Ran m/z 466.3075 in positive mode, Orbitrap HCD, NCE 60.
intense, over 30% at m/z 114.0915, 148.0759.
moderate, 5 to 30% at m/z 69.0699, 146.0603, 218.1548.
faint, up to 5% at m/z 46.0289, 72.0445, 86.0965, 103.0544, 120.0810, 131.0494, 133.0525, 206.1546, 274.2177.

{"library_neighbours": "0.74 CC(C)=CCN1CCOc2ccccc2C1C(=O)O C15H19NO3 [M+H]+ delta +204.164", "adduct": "[M+H]+", "formula": "C28H39N3O3", "diagnostic_ions": "120.0810 = phenylalanine immonium", "smiles": "CC(C)C(CN1CCC(C)(c2cccc(O)c2)C(C)C1)NC(=O)C1Cc2ccc(O)cc2CN1", "name": "JDTic"}
